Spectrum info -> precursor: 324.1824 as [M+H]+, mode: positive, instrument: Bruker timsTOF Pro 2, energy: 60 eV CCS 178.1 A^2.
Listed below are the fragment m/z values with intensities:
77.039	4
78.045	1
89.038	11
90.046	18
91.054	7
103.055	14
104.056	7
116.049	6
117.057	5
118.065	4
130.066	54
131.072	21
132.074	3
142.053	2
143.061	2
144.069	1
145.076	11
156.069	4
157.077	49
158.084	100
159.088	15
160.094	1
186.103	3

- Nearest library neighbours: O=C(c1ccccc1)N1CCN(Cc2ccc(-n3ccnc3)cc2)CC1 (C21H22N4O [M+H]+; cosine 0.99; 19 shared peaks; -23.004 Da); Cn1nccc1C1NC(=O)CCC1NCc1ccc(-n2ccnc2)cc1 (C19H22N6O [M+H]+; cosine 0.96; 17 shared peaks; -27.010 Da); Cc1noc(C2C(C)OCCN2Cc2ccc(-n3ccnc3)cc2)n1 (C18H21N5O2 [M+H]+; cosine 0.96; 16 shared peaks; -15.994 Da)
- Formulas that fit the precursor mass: C18H21N5O (+1.6 ppm), C15H22FN5O2 (-1.9 ppm), C13H27FN3O3P (-7.1 ppm); 23 CHNOPSFCl formulas within 10 ppm
- Best-fit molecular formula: C18H21N5O
- Which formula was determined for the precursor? C18H22N5O+
- Assign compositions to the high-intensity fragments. 158.084 C10H10N2+; 157.077 C10H9N2+; 145.076 C9H9N2+; 130.066 C9H8N+; 116.049 C8H6N+; 103.055 C8H7+; 90.046 C7H6+; 89.038 C7H5+
- Molecular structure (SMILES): Cc1noc(C2CCCN(Cc3ccc(-n4ccnc4)cc3)C2)n1
